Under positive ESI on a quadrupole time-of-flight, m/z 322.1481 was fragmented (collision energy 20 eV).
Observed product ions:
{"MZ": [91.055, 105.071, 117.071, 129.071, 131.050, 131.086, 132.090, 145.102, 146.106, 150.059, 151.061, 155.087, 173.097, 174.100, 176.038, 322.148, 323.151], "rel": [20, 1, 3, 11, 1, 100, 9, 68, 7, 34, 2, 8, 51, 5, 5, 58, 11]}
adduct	[M+H]+
formula	C17H23NO3S
smiles	CC1C(NC(=O)CC2CC2Cc2ccccc2)CCS1(=O)=O
